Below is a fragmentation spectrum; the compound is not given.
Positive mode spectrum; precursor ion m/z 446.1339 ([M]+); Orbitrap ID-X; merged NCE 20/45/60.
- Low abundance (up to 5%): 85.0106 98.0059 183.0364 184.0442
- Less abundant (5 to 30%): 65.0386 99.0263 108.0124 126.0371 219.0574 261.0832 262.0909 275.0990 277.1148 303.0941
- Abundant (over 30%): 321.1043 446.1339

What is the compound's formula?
C26H25NO2PS+
Predicted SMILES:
c1nc(C)c(CCOC(=O)C[P+](c2ccccc2)(c2ccccc2)c2ccccc2)s1
